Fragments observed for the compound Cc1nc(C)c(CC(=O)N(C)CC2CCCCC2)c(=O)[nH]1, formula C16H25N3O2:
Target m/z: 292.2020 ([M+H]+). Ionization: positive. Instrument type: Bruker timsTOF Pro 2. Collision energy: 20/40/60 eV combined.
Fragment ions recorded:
96.0450	43	C5H6NO+
97.1017	3	C7H13+
128.1437	34	C8H18N+
137.0715	18	C7H9N2O+
165.0665	100	C8H9N2O2+
